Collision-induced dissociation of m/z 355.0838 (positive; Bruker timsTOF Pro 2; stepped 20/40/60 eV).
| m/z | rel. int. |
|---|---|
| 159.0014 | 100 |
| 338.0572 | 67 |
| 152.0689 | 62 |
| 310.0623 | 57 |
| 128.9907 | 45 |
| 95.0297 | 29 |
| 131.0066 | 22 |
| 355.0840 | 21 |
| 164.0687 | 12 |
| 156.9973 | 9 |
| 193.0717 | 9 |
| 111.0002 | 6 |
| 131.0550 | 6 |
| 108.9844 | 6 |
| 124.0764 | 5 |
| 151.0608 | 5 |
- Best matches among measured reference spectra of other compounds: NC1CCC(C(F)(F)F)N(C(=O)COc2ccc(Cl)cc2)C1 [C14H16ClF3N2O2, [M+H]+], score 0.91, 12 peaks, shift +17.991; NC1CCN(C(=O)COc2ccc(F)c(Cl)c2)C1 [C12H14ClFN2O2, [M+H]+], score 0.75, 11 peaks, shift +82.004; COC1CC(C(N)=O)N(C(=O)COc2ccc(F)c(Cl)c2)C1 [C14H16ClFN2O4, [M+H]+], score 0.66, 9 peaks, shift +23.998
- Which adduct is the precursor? [M+H]+
- neutral_monoisotopic_mass: 354.0758
- Candidate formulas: C9H12F6N4O4 (+0.7 ppm), C14H15ClF4N2O2 (+2.0 ppm), C11H12FN8O3P (+3.2 ppm), C18H12F2N4S (+4.1 ppm), C17H12ClFN6 (-8.7 ppm); 127 CHNOPSFCl formulas within 10 ppm
- Which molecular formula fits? C14H15ClF4N2O2
- Enter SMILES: c1cc(F)cc(Cl)c1OCC(=O)N1CC(N)CCC1C(F)(F)F
